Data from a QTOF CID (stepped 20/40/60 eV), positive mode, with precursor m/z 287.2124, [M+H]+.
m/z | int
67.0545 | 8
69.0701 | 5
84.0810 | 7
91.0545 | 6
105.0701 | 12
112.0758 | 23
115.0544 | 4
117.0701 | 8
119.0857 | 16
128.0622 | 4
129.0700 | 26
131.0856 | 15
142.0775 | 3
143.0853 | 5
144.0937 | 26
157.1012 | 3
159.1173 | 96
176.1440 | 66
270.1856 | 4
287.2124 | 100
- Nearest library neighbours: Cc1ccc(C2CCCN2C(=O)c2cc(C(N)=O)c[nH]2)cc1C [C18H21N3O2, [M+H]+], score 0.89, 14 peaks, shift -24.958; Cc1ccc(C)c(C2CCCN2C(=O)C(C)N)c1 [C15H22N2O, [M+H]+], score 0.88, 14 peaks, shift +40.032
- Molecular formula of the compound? C18H26N2O
- Precursor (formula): C18H27N2O+
- Interpret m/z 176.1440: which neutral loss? C6H9NO
- Give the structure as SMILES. Cc1ccc(C2CCCN2C(=O)C2CCC(N)C2)cc1C
